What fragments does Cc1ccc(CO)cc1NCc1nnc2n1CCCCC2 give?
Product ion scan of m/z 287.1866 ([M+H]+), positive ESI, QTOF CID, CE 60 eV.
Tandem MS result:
77.0390 [0.24] [C6H5+] 82.0403 [0.18] [C3H4N3+] 83.0482 [0.31] 91.0547 [0.18] [C7H7+] 96.0561 [1.00] [C4H6N3+] 103.0543 [0.25] [C8H7+]
106.0659 [0.26] [C7H8N+] 117.0579 [0.12] [C8H7N+] 120.0814 [0.17] [C8H10N+] 138.1032 [0.43] [C7H12N3+] 150.0919 [0.17] [C9H12NO+] 150.1034 [0.13] [C8H12N3+]
CCS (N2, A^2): 167.6
